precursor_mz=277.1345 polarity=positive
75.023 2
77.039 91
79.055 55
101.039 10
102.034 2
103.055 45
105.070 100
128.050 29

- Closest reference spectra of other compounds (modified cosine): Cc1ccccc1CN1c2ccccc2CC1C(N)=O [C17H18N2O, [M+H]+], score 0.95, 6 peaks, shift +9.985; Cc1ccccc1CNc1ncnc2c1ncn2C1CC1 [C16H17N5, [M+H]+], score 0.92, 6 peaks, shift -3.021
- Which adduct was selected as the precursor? [M+H]+
- Possible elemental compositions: C15H17FN2O2 (-0.7 ppm), C16H21O2P (-2.5 ppm), C17H21ClO (-3.1 ppm), C18H16N2O (+3.5 ppm), C13H22FO3P (-6.6 ppm); 21 CHNOPSFCl formulas within 10 ppm
- Neutral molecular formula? C15H17FN2O2
- Fragment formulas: 128.050 C9H6N+; 79.055 C6H7+; 77.039 C6H5+
- Do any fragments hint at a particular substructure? 77.039 = phenyl
- Compound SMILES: Cc1ccoc1C(C)NC(C(N)=O)c1ccc(F)cc1
- Instrument: Bruker timsTOF Pro 2
- Collision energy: 60 eV
- CCS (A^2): 168.4
